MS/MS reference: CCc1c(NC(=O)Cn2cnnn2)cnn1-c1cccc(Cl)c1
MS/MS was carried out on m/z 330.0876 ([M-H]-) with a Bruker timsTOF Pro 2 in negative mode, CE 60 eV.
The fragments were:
• Mz:69.0207 RelativeIntensity:628
• Mz:82.0178 RelativeIntensity:111
• Mz:102.0351 RelativeIntensity:137
• Mz:105.0326 RelativeIntensity:224
• Mz:126.0117 RelativeIntensity:604
• Mz:129.0457 RelativeIntensity:107
• Mz:132.0449 RelativeIntensity:147
• Mz:142.0676 RelativeIntensity:97
• Mz:148.0512 RelativeIntensity:96
• Mz:151.0051 RelativeIntensity:125
• Mz:157.0813 RelativeIntensity:123
• Mz:164.0150 RelativeIntensity:999
• Mz:165.0233 RelativeIntensity:420
• Mz:170.0496 RelativeIntensity:210
• Mz:170.0731 RelativeIntensity:94
• Mz:176.0254 RelativeIntensity:200
• Mz:179.0021 RelativeIntensity:105
• Mz:191.0307 RelativeIntensity:95
• Mz:191.0397 RelativeIntensity:517
• Mz:203.0398 RelativeIntensity:201
